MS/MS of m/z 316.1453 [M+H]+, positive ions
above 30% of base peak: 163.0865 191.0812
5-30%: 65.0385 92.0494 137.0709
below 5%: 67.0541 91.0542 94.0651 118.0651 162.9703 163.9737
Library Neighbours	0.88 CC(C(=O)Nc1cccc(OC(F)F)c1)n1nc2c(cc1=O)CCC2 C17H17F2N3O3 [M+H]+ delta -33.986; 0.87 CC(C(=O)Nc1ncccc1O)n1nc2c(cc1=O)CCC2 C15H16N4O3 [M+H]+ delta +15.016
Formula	C17H18FN3O2
Fragments	191.0812 C10H11N2O2+; 163.0865 C9H11N2O+; 137.0709 C7H9N2O+; 92.0494 C6H6N+; 91.0542 C7H7+
Rdbe	10
Smiles	Cc1ccc(F)cc1NC(=O)C(C)n1nc2c(cc1=O)CCC2
Instrument	Orbitrap ID-X, MSn scans merged into one pseudo-MS2
Collision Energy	stepped or merged NCE 15/20/40/60
